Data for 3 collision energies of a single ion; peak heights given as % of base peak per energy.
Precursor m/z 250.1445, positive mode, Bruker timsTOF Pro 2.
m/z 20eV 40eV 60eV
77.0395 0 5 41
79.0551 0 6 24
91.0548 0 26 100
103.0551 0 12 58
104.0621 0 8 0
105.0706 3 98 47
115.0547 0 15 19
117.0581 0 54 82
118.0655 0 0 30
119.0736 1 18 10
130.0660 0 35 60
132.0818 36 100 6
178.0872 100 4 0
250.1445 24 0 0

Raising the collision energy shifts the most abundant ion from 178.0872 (C10H12NO2+) to 91.0548 (C7H7+).
1. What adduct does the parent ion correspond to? [M+H]+
2. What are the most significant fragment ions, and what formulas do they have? 178.0872 C10H12NO2+; 132.0818 C9H10N+; 130.0660 C9H8N+; 119.0736 C8H9N+; 118.0655 C8H8N+; 117.0581 C8H7N+; 115.0547 C9H7+; 105.0706 C8H9+
3. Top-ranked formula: C14H19NO3
4. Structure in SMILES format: c1ccc(C2CN(CC(=O)O)C(C)(C)CO2)cc1
